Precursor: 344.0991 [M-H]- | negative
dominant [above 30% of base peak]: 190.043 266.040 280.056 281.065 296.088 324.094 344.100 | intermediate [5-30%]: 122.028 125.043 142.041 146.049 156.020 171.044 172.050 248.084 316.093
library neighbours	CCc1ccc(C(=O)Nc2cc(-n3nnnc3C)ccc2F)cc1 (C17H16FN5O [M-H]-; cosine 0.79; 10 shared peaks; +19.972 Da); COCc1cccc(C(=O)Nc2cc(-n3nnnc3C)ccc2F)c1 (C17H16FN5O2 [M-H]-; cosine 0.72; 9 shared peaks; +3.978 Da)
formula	C16H16FN5OS
groups	amide, benzene ring, thiophene, aryl fluoride
smiles	CCc1cc(C(=O)Nc2cc(-n3nnnc3C)ccc2F)sc1C
instrument	Bruker timsTOF Pro 2
collision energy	20/40/60 eV combined
ccs	186.3
